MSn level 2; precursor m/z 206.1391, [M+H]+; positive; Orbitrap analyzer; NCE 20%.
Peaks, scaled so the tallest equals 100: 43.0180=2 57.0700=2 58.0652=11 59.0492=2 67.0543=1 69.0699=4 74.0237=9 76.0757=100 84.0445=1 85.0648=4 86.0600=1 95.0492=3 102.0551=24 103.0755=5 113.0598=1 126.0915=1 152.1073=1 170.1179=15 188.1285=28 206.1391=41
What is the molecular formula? C9H19NO4. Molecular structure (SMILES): CC(C)(CO)C(O)C(=O)NCCCO.
